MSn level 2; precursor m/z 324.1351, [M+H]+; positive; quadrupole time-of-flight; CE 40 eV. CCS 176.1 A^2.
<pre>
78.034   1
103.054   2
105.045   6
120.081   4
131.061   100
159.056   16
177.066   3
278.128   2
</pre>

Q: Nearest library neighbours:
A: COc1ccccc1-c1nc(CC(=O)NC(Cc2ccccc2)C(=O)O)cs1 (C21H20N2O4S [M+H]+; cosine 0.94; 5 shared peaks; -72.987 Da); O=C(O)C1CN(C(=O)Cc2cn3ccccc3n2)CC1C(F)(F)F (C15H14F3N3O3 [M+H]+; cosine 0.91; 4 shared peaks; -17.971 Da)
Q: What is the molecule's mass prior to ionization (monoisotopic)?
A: 323.1270
Q: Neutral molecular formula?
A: C18H17N3O3
Q: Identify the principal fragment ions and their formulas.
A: 159.056 C9H7N2O+, 131.061 C8H7N2+, 120.081 C8H10N+
Q: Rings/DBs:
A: 12
Q: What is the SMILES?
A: O=C(Cc1cn2ccccc2n1)NC(Cc1ccccc1)C(=O)O
Q: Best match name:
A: (2R)-2-(2-{imidazo[1,2-a]pyridin-2-yl}acetamido)-3-phenylpropanoic acid
